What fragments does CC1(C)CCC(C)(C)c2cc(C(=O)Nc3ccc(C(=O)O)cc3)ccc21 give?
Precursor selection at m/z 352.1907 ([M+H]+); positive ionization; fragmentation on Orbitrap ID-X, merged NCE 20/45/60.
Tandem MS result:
91.054 130
105.070 105
119.085 114 C9H11+
131.049 72
131.085 89 C10H11+
133.101 66 C10H13+
136.039 102 C7H6NO2+
145.065 146 C10H9O+
145.101 110 C11H13+
159.080 46 C11H11O+
164.034 138 C8H6NO3+
172.125 76 C13H16+
200.120 81 C14H16O+
215.144 999 C15H19O+
268.098 55 C16H14NO3+
282.114 75 C17H16NO3+
352.191 573 C22H26NO3+
